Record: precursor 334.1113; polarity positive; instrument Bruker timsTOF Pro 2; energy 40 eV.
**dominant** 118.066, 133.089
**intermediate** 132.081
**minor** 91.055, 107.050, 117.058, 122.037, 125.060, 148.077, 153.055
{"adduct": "[M+H]+", "formula": "C17H19NO4S", "smiles": "CC1Cc2ccccc2N1S(=O)(=O)c1ccc(OC)cc1OC"}
